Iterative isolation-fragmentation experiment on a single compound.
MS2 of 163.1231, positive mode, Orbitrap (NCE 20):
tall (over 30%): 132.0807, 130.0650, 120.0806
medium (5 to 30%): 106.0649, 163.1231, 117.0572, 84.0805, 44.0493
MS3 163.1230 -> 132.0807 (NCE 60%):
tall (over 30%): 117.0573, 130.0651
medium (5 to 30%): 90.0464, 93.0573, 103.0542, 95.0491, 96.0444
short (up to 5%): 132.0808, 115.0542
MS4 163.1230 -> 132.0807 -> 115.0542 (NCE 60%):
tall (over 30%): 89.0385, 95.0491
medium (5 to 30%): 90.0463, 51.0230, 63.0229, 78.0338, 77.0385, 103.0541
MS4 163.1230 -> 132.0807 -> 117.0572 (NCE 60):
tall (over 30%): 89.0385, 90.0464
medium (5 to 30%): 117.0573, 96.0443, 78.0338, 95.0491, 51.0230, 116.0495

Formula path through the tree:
C10H15N2+ -(CH5N)-> C9H10N+ -(H3N)-> C9H7+
C10H15N2+ -(CH5N)-> C9H10N+ -(CH3)-> C8H7N+
adduct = [M+H]+
formula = C10H14N2
np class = Alkaloids > Nicotinic acid alkaloids > Pyridine alkaloids
smiles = CNCCC=Cc1cccnc1
name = Metanicotine
